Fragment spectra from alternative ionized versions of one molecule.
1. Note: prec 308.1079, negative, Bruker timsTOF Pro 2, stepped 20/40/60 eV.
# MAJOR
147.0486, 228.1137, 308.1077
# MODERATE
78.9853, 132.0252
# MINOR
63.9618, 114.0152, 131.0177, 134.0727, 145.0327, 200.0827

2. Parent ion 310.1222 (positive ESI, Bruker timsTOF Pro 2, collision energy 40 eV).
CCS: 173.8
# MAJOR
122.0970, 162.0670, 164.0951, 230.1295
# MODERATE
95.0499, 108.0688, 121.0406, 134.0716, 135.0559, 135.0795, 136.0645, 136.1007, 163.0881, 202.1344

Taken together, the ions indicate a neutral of 309.1152 from 308.1079 as [M-H]-; 309.1149 from 310.1222 as [M+H]+.
{"formula": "C14H19N3O3S", "fragments": "from the [M+H]+ precursor, 230.1295 C13H16N3O+, 202.1344 C12H16N3+, 162.0670 C8H8N3O+, 108.0688 C6H8N2+, 95.0499 C6H7O+", "smiles": "CS(=O)(=O)C1(C(=O)Nc2cnc(C3CC3)nc2)CCCC1"}
